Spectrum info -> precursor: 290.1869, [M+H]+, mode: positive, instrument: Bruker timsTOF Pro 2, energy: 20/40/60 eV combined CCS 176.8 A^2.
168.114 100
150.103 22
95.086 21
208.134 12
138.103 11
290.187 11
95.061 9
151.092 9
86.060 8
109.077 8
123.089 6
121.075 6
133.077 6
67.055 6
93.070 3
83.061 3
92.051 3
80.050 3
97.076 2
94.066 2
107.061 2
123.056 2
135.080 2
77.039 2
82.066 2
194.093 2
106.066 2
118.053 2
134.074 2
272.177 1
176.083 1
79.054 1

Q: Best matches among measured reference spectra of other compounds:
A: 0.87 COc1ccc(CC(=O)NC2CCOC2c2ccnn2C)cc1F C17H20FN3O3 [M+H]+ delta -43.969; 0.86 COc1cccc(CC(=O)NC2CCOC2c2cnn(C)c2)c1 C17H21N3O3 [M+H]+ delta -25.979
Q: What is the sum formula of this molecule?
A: C16H23N3O2
Q: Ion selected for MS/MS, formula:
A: C16H24N3O2+
Q: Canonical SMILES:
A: Cn1cc(C2OCCC2NC(=O)CC2=CCCCC2)cn1
